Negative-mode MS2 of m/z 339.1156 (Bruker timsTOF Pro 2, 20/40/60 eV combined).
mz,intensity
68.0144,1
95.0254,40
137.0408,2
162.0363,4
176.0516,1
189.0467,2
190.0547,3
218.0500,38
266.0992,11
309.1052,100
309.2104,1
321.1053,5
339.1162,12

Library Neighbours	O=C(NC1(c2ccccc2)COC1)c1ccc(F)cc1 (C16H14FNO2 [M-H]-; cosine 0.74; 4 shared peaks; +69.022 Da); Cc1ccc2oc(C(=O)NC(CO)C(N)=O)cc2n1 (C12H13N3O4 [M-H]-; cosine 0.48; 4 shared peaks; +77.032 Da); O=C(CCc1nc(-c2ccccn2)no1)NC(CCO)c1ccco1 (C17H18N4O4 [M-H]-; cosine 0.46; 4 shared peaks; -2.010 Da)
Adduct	[M-H]-
Candidate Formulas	C10H19F2N6O3P (+1.3 ppm), C19H17FN2O3 (+1.6 ppm), C8H19F3N4O7 (+6.7 ppm); 70 CHNOPSFCl formulas within 10 ppm
Formula	C19H17FN2O3
Neutral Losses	H2O (water) to 321.1053, CH2O (formaldehyde) to 309.1052
Smiles	O=C(Cc1coc(-c2ccc(F)cc2)n1)NC(CO)c1ccccc1
